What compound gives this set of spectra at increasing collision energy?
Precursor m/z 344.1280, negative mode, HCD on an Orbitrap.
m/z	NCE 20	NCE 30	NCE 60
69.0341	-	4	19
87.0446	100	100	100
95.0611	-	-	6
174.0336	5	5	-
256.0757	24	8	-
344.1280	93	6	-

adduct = [M-H]-
fragments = 256.0757 C10H14N3O3S-, 87.0446 C4H7O2-, 69.0341 C4H5O-
formula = C14H23N3O5S
smiles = CCn1cc(S(=O)(=O)N2CCC(O)(C(C)(C)C(=O)O)CC2)cn1
